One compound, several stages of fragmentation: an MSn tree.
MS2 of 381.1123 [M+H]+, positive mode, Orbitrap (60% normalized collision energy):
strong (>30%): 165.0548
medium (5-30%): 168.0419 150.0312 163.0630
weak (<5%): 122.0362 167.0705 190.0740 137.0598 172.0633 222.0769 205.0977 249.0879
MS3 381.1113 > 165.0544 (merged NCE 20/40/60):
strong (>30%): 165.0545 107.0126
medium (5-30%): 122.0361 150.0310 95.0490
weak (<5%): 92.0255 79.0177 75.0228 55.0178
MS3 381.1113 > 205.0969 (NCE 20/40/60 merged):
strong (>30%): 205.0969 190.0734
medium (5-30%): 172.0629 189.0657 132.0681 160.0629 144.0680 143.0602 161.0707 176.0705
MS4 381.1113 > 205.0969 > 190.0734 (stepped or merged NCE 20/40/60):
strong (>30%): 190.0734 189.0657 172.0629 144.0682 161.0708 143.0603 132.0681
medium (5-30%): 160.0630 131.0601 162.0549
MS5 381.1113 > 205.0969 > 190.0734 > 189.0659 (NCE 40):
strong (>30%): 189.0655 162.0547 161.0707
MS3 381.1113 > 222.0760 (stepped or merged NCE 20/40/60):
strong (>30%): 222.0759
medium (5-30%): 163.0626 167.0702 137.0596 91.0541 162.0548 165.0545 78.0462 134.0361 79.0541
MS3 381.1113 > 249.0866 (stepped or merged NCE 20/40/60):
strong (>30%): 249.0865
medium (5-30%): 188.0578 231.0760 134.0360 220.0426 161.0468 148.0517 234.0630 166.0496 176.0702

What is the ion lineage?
C17H21N2O6S+ -(C8H12N2O3S)-> C9H9O3+
C17H21N2O6S+ -(C6H8O4S)-> C11H13N2O2+ -(CH3)-> C10H10N2O2+ -(H)-> C10H9N2O2+
C17H21N2O6S+ -(C6H9NO2S)-> C11H12NO4+
C17H21N2O6S+ -(C5H8O2S)-> C12H13N2O4+
Molecular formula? C17H20N2O6S. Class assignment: Organic acids and derivatives > Carboxylic acids and derivatives > Amino acids, peptides, and analogues. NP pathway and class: Amino acids and Peptides; β-lactams. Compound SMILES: N(C(=O)c1c(OC)cccc1OC)C1C(=O)N2C1SC(C)(C)C2C(=O)O. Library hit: methicillin. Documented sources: Tanacetum argenteum.
